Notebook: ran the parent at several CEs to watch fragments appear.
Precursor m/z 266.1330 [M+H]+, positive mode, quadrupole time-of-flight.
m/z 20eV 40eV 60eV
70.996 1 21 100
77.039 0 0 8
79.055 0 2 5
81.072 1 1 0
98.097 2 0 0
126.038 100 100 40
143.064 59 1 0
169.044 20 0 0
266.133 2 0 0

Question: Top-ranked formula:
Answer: C13H19N3OS
Question: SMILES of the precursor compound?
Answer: C#CC(NC(=O)NCc1csc(CC)n1)C(C)C
